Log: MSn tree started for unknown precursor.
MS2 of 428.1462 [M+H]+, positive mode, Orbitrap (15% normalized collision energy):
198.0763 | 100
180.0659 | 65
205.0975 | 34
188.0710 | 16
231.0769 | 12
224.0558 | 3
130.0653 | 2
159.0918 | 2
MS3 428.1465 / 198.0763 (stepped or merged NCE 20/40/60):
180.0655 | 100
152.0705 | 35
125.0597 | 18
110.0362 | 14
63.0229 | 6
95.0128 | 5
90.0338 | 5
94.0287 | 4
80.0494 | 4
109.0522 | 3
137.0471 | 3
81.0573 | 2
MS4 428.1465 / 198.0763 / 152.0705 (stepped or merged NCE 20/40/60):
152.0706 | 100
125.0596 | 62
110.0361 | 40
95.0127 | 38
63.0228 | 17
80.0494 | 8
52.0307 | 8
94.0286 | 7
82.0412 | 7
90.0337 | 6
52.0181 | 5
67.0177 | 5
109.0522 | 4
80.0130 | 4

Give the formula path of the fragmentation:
C21H22N3O7+, minus C12H10N2O3 gives C9H12NO4+, minus CH2O2 gives C8H10NO2+
What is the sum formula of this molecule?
C21H21N3O7
Chemical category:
Carboxylic acids and derivatives
What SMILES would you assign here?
[nH]1cc(CC(NC(=O)Nc2cc(OC)c(OC)cc2C(=O)O)C(=O)O)c2ccccc12
